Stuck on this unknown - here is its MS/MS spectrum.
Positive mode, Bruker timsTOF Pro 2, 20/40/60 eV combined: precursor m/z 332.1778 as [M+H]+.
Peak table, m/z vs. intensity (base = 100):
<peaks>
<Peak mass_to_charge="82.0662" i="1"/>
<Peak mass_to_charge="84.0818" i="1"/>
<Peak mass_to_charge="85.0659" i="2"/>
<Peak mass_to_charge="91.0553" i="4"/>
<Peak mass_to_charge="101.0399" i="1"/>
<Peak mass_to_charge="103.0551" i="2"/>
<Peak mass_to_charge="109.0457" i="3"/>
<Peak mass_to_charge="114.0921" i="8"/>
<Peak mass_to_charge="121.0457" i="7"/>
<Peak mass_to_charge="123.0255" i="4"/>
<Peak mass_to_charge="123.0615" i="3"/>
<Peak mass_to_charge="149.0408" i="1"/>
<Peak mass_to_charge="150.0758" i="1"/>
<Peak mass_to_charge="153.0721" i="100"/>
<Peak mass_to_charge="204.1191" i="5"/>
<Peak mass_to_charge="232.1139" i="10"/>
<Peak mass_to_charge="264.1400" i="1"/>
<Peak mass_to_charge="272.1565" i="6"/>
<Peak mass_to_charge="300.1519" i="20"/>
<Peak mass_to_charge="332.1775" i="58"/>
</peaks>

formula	C18H22FN3O2
groups	amide, methoxy, benzene ring, piperidine, imidazole, aryl fluoride
smiles	COC(C)(C(=O)N1CCC(n2ccnc2)CC1)c1ccccc1F
name	2-(2-fluorophenyl)-1-[4-(1H-imidazol-1-yl)piperidin-1-yl]-2-methoxypropan-1-one
